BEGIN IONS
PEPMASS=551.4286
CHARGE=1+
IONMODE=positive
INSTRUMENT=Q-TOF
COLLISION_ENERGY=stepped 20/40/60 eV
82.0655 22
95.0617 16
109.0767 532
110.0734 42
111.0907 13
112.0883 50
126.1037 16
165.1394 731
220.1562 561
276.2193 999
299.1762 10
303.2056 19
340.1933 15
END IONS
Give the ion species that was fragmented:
[2M+H]+
Molecular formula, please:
C15H25N5
Enter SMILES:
Cc1n[nH]cc1CNCc1c(C)nn(C(C)(C)C)c1C
